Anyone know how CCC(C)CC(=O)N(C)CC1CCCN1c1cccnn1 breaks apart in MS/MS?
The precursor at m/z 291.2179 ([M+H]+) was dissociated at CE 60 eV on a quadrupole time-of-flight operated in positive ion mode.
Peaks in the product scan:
79.030	51	C4H3N2+
80.050	36	C5H6N+
81.045	304	C4H5N2+
84.082	40	C5H10N+
93.046	51	C5H5N2+
96.056	83	C4H6N3+
107.061	66	C6H7N2+
108.056	999	C5H6N3+
120.056	572	C6H6N3+
133.065	80
134.072	393	C7H8N3+
162.103	925	C9H12N3+
